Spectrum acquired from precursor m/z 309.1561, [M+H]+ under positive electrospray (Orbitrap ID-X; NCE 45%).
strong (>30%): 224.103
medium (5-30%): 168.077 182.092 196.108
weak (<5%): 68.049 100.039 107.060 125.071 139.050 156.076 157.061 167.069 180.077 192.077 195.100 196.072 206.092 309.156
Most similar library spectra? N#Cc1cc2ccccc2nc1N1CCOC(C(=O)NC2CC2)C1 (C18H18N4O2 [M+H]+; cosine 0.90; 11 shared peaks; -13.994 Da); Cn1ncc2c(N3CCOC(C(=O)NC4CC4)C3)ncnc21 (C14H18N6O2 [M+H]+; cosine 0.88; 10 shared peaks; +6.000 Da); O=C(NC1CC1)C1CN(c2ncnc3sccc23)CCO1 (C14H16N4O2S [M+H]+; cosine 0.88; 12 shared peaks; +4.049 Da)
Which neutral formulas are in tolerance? C14H20N4O4 (+1.2 ppm), C12H22F2N4OS (+1.9 ppm), C7H17F5N8 (-2.6 ppm), C17H19F3N2 (-3.9 ppm), C16H27Cl2F (+4.7 ppm); 12 CHNOPSFCl formulas within 5 ppm
Write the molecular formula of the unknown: C14H20N4O4
Any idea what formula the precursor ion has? C14H21N4O4+
Assigned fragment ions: 224.103 C10H14N3O3+; 206.092 C10H12N3O2+; 196.108 C9H14N3O2+; 182.092 C8H12N3O2+; 168.077 C7H10N3O2+; 68.049 C4H6N+
Candidate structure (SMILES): COc1cc(OC)nc(N2CCOC(C(=O)NC3CC3)C2)n1
